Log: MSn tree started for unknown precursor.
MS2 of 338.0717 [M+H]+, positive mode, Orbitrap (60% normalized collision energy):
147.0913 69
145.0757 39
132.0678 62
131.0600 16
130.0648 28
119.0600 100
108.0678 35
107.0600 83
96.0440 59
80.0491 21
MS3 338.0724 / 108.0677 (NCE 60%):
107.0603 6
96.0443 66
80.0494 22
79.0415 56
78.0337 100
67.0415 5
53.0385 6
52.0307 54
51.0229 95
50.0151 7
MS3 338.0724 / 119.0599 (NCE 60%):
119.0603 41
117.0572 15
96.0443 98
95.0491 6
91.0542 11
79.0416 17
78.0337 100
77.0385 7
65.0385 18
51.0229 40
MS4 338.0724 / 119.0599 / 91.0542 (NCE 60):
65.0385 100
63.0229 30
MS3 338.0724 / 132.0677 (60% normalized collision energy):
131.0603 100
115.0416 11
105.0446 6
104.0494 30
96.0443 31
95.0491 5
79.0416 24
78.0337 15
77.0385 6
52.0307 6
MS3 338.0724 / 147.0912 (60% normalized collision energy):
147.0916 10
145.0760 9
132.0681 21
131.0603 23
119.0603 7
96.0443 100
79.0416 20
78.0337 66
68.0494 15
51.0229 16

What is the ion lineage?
C15H17ClN3O2S+, minus C9H9ClNO2S gives C6H8N2+
C15H17ClN3O2S+, minus C8H10ClNO2S gives C7H7N2+, minus N2 gives C7H7+
C15H17ClN3O2S+, minus C7H9ClNO2S gives C8H8N2+
C15H17ClN3O2S+, minus C6H6ClNO2S gives C9H11N2+
Formula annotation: C15H16ClN3O2S
Proposed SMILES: c1ccc(S(=O)(=O)NC2CCN(c3ccccn3)C2)cc1Cl
